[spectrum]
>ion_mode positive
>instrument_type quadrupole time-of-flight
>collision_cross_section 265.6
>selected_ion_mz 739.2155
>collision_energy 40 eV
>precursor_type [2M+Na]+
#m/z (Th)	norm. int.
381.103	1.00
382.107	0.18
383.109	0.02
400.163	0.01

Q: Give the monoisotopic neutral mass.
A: 358.1129
Q: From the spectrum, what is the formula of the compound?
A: C19H16F2N2O3
